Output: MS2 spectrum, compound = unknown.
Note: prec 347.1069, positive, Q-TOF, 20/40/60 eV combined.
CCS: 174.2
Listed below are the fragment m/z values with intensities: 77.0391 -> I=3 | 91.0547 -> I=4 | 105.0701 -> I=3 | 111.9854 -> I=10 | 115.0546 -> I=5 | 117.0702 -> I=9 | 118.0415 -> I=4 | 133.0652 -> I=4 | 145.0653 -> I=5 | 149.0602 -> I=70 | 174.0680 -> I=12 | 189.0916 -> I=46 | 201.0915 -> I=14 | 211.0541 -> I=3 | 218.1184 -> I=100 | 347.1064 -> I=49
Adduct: [M+H]+
Precursor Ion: C17H19N2O4S+
Fragments: 218.1184 C13H16NO2+; 201.0915 C13H13O2+; 189.0916 C12H13O2+; 174.0680 C11H10O2+; 149.0602 C9H9O2+; 117.0702 C9H9+; 115.0546 C9H7+; 111.9854 C4H2NOS+
Diagnostic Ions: 91.0547 = benzyl/tropylium
Formula: C17H18N2O4S
Rdbe: 10
Smiles: O=C(O)c1csc(CN2CCCC2c2cccc3c2OCCO3)n1
